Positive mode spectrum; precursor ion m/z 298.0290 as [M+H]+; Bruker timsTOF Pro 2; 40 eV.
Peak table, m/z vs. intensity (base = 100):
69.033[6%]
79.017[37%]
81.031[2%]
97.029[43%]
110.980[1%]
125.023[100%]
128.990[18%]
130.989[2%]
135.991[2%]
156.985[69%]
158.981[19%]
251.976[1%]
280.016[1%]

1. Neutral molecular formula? C13H9ClFNO4
2. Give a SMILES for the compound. c1(C(=O)NCc2ccc(C(=O)O)o2)cccc(F)c1Cl
